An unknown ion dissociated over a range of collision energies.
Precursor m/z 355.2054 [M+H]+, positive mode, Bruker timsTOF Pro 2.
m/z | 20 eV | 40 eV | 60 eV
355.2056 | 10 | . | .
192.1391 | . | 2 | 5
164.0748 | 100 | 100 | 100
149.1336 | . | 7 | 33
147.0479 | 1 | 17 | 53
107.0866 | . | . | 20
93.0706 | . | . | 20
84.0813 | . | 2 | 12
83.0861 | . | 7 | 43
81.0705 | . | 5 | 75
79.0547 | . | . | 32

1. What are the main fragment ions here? 164.0748 C6H14NO2S+; 149.1336 C11H17+; 147.0479 C6H11O2S+; 107.0866 C8H11+; 93.0706 C7H9+; 84.0813 C5H10N+; 83.0861 C6H11+; 81.0705 C6H9+
2. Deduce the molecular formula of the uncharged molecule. C18H30N2O3S
3. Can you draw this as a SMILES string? CC1CCC(NC(=O)NCC2C3CC4CC(C3)CC2C4)CS1(=O)=O
